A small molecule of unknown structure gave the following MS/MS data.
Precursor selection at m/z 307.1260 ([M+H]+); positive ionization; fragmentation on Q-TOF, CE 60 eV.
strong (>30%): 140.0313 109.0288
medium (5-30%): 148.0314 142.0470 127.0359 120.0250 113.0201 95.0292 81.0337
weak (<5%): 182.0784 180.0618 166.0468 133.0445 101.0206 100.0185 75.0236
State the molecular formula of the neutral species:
C16H16F2N2O2
2D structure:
Cc1ccoc1C(=O)NC1CCN(c2ccc(F)cc2F)C1
